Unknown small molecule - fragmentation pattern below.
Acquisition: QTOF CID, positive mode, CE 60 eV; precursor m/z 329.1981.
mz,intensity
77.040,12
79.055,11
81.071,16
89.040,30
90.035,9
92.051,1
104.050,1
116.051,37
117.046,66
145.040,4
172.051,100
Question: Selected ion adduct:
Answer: [M+H]+
Question: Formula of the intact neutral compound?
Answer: C18H24N4O2
Question: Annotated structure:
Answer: CC(C)OC1CC(NC(=O)c2cnn(-c3ccccc3)n2)C1(C)C
